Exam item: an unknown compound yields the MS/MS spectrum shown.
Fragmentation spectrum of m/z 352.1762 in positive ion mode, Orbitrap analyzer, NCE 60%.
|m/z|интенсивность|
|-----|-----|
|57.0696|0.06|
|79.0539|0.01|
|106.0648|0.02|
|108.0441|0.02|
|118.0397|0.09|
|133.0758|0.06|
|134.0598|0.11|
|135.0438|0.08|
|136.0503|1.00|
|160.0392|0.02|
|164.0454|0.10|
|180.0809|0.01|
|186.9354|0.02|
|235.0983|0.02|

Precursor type [M+H]+; M(neutral) = 352.1762 - 1.0073 = 351.1689 Da.
5 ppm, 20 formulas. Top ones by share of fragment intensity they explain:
C19H21N5O2 -1.7 ppm, 98%
C14H21F4N5O +2.0 ppm, 80%
C10H23FN9O2P -2.0 ppm, 88%
C18H25NO6 +2.1 ppm, 20%
C16H22FN5O3 -5.0 ppm, 98%
Tie-break: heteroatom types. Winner C19H21N5O2 (-1.7 ppm, RDBE 12); runner-up C16H22FN5O3 needs more element kinds.
Explaining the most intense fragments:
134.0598 C8H8NO+, loss of C11H14N4O
133.0758 C8H9N2+, loss of C11H13N3O2
118.0397 C6H4N3+, loss of C13H18N2O2
57.0696 C4H9+, loss of C15H13N5O2; butyl cation
Fragmentation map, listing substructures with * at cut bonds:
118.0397 *c1ccc2[nH]ncc2n1
57.0696 *CC(C)C
Here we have N-{2-methyl-4-[(2-methylpropyl)carbamoyl]phenyl}-1H-pyrazolo[4,3-b]pyridine-5-carboxamide, C19H21N5O2, whose SMILES is Cc1cc(C(=O)NCC(C)C)ccc1NC(=O)c1ccc2[nH]ncc2n1.
